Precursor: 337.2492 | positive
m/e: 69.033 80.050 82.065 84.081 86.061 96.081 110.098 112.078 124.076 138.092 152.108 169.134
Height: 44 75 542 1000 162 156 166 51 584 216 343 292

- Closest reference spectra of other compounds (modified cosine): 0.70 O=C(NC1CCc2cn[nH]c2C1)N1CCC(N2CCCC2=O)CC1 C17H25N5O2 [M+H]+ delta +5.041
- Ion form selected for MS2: [M+H]+
- Mass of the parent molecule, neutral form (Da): 336.2413
- Formulas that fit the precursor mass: C12H32N8OS (-0.2 ppm), C19H32N2O3 (+1.9 ppm), C18H37ClO3 (-3.6 ppm), C12H29FN8O2 (+6.5 ppm), C16H36N2O3S (-8.2 ppm); 16 CHNOPSFCl formulas within 10 ppm
- Which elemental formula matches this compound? C19H32N2O3
- Main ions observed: 169.134 C9H17N2O+, 152.108 C9H14NO+, 138.092 C8H12NO+, 124.076 C7H10NO+, 110.098 C7H12N+, 86.061 C4H8NO+, 84.081 C5H10N+, 82.065 C5H8N+
- Structure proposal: CC1CCCC(OC(C)C(=O)N2CCC(N3CCCC3=O)CC2)C1
- Instrument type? Bruker timsTOF Pro 2
- CE: 60 eV
- CCS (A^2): 183.3
